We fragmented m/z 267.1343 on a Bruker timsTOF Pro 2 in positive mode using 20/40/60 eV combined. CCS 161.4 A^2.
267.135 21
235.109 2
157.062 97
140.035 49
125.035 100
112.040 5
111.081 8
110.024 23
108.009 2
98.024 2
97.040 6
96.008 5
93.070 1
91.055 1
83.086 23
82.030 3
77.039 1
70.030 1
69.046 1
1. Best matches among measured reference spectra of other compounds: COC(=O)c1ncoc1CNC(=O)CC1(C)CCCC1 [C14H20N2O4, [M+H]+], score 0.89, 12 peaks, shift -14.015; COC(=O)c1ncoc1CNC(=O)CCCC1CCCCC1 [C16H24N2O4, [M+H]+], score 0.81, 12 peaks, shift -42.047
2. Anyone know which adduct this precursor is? [M+H]+
3. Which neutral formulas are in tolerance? C13H18N2O4 (+1.4 ppm), C16H17F3 (-4.6 ppm), C14H19FN2S (+6.5 ppm), C13H21ClF2O (+8.0 ppm); 16 CHNOPSFCl formulas within 10 ppm
4. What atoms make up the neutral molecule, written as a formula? C13H18N2O4
5. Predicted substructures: ester; amide; methoxy
6. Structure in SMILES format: COC(=O)c1ncoc1CNC(=O)CCCC1CC1
